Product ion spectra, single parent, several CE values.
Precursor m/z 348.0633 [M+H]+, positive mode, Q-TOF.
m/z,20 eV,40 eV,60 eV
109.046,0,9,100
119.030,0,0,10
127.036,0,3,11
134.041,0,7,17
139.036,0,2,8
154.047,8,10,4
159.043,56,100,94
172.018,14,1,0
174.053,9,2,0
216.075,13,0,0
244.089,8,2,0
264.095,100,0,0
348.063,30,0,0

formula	C13H12F3N3O3S
smiles	O=S(=O)(Cc1ccccc1C(F)(F)F)Nc1noc(C2CC2)n1
